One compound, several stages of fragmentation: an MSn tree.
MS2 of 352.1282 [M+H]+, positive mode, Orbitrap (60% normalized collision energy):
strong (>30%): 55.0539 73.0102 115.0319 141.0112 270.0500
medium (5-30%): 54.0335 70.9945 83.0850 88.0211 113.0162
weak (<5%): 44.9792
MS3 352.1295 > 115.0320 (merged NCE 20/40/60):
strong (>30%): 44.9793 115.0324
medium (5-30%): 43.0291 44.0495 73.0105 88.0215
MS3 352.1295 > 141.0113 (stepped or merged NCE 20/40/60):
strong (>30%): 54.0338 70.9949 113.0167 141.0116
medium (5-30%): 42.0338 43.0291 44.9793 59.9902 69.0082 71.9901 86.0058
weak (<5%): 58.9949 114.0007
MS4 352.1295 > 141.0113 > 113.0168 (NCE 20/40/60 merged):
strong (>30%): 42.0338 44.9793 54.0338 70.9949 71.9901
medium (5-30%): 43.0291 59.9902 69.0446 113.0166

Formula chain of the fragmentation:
C17H20F2N3OS+ -(C13H13F2NO)-> C4H7N2S+
C17H20F2N3OS+ -(C12H15F2N)-> C5H5N2OS+ -(CO)-> C4H5N2S+
Formula: C17H19F2N3OS
Smiles: Cc1nc(NC2CCCCC2)sc1C(=O)Nc1ccc(F)cc1F
